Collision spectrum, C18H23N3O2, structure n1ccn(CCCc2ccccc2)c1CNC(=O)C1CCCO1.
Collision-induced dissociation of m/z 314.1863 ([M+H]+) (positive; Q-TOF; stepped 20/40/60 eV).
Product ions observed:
(81.046 9) C4H5N2+,(91.055 5) C7H7+,
(95.061 7) C5H7N2+,(130.066 3),
(169.077 7),(170.085 4),
(171.093 11),(187.124 4) C12H15N2+,
(199.124 62) C13H15N2+,(216.150 3) C13H18N3+,
(314.187 100) C18H24N3O2+
CCS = 173.0
